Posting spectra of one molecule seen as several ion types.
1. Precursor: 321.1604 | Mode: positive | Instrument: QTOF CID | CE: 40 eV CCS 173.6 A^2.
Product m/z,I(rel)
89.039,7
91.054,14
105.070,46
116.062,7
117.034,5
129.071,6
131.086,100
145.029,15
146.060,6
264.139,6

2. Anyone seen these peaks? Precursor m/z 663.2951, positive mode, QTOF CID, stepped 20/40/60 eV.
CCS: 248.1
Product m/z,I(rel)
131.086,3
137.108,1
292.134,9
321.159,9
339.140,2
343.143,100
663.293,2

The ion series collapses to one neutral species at 320.1531 from 321.1604 as [M+H]+, 320.1529 from 663.2951 as [2M+Na]+.
{"formula": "C20H20N2O2", "fragments": "from the [M+H]+ precursor, 145.029 C9H5O2+; 131.086 C10H11+; 105.070 C8H9+; 91.054 C7H7+; 89.039 C7H5+", "smiles": "O=C1NCC(C(=O)N2CCCc3ccccc3C2)c2ccccc21"}
